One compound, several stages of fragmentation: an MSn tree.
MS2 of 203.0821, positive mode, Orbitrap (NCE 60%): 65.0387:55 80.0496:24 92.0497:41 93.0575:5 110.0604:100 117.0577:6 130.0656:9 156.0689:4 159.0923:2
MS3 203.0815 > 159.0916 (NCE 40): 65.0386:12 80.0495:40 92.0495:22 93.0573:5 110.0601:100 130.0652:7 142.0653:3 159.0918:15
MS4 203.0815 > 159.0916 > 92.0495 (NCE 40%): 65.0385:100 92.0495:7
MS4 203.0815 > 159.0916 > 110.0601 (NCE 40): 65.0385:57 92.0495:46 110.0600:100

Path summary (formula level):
C11H11N2O2+ -(CO2)-> C10H11N2+ -(C4H5N)-> C6H6N+
ADDUCT	[M+H]+
FORMULA	C11H10N2O2
SMILES	O=C(O)c1cccn1Cc1ccccn1
